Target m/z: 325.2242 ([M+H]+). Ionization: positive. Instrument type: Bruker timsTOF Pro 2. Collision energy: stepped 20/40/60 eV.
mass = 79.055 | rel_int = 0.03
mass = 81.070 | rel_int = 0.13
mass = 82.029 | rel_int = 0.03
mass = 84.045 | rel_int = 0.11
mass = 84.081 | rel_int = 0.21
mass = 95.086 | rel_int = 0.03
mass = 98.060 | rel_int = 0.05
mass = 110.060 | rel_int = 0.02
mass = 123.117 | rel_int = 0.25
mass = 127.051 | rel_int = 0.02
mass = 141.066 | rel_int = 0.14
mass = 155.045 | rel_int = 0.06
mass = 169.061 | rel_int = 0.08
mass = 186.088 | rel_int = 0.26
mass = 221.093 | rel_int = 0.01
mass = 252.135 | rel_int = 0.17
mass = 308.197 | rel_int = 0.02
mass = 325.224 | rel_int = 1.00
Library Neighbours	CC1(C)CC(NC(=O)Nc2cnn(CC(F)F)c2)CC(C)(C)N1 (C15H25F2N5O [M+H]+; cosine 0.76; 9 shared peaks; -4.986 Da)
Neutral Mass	324.2161
Candidate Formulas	C16H28N4O3 (+2.4 ppm), C14H33N2O4P (-2.7 ppm), C16H28F4N2 (-6.0 ppm), C11H26F2N8O (-8.8 ppm); 17 CHNOPSFCl formulas within 10 ppm
Formula	C16H28N4O3
Precursor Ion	C16H29N4O3+
Fragments	252.135 C12H18N3O3+, 186.088 C7H12N3O3+, 141.066 C6H9N2O2+, 123.117 C9H15+, 84.081 C5H10N+
Smiles	CN1C(=O)CCC(NC(=O)NC2CC(C)(C)NC(C)(C)C2)C1=O
